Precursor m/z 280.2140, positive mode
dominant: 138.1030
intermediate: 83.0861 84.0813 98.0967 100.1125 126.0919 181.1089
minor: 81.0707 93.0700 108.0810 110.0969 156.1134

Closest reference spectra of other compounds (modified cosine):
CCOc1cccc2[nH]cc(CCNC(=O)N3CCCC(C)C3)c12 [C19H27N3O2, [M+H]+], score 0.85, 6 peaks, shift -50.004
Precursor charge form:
[M+H]+
Formula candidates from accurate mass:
C11H26FN5O2 (-1.2 ppm), C14H25N5O (+2.9 ppm), C13H30ClN3O (-3.6 ppm), C13H29NO5 (+7.7 ppm), C11H29N5OS (-9.2 ppm); 6 CHNOPSFCl formulas within 10 ppm
Deduce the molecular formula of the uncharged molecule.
C14H25N5O
Structure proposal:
CC1CCCN(C(=O)NCc2n[nH]c(C(C)(C)C)n2)C1
Which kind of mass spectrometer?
Bruker timsTOF Pro 2
Collision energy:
40 eV
CCS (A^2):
172.3
